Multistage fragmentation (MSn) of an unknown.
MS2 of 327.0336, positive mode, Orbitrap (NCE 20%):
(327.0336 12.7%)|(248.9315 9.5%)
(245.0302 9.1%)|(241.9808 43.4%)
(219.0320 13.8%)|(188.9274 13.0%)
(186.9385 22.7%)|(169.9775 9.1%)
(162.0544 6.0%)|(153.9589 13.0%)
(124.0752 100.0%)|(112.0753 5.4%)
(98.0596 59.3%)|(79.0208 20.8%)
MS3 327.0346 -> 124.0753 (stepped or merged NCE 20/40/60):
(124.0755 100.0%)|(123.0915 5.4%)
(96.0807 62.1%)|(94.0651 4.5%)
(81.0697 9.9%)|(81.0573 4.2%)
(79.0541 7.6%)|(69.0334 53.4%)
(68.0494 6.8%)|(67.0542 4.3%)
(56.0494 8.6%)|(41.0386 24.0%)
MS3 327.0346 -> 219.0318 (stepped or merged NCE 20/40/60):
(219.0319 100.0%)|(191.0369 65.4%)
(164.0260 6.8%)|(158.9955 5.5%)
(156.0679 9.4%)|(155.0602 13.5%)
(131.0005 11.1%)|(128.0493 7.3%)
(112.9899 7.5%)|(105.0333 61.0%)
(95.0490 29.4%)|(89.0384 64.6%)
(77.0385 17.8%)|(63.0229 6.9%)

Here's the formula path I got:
C13H16BrN2O3+ -(C6H6BrNO2)-> C7H10NO+
In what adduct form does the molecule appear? [M+H-H2O]+
What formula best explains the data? C13H17BrN2O4
Which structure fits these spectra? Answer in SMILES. C(O)(CNC(=O)c1cc(C)c(Br)o1)CN1CCCC1=O
